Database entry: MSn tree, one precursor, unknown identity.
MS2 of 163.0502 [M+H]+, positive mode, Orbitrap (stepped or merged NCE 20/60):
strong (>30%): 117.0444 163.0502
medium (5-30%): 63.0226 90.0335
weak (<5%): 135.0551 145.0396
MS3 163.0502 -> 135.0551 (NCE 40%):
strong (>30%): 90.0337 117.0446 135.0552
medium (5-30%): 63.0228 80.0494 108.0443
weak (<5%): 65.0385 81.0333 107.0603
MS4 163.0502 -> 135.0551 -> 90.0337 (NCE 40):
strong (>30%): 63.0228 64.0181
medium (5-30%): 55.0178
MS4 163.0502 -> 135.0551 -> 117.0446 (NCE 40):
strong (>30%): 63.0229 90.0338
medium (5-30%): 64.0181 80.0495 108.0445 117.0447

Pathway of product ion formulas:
C8H7N2O2+ -(CO)-> C7H7N2O+ -(CH3NO)-> C6H4N+
C8H7N2O2+ -(CO)-> C7H7N2O+ -(H2O)-> C7H5N2+
FORMULA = C8H6N2O2
SMILES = O=C(O)c1c[nH]c2cccnc12
